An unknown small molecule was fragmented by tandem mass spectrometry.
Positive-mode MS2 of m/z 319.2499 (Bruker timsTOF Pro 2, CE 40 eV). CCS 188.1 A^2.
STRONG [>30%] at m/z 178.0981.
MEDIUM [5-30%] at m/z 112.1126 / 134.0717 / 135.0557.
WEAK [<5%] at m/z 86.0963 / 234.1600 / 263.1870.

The [M+H]+ assignment implies a neutral mass of 319.2499 - 1.0073 = 318.2426 Da.
Tolerance 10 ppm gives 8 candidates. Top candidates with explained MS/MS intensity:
C15H31FN4O2 -1.5 ppm, 5%
C18H30N4O +2.1 ppm, 100%
C16H35N2O2P -3.1 ppm, 5%
C17H35ClN2O -3.7 ppm, 5%
C11H27FN10 +6.9 ppm, 8%
Formula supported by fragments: C18H30N4O, +2.1 ppm, RDBE 6.
Fragment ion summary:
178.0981 C9H12N3O+, loss of C9H19N
135.0557 C7H7N2O+, loss of C11H24N2
134.0717 C7H8N3+, loss of C11H23NO
112.1126 C7H14N+, loss of C11H17N3O
For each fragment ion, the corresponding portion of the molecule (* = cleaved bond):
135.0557 *C(=O)c1cc(C2CC2)nn1*
112.1126 *CCN1CCCCC1
Final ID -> CC(C)(C)n1nc(C2CC2)cc1C(=O)NCCN1CCCCC1 | C18H30N4O
